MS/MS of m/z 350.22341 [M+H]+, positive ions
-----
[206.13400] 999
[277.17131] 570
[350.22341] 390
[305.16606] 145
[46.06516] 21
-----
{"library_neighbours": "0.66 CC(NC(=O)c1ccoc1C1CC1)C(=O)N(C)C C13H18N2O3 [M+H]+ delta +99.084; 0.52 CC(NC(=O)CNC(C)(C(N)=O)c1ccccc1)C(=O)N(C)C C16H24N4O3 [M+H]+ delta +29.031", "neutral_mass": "349.2166", "formula": "C19H28FN3O2", "fragments": "305.16606 C17H22FN2O2+; 277.17131 C16H22FN2O+; 206.13400 C13H17FN+", "groups": "amide, tertiary amine, benzene ring, piperidine, aryl fluoride", "smiles": "CC(NC(=O)CN1CCC(Cc2cccc(F)c2)CC1)C(=O)N(C)C", "instrument": "Orbitrap ID-X", "collision_energy": "NCE 20%"}
